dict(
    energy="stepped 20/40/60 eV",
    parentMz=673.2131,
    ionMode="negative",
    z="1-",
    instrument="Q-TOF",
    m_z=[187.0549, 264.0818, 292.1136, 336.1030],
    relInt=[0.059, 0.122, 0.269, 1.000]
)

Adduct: [2M-H]-
What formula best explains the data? C15H19N3O4S
Label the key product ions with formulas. 187.0549 C7H11N2O2S-
Structural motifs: carboxylic acid; aniline nitrogen; sulfonamide; benzene ring; pyrazole
Connectivity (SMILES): N(c1ccc(C)c(C(=O)O)c1)S(=O)(=O)c1c(C)nn(CC)c1C
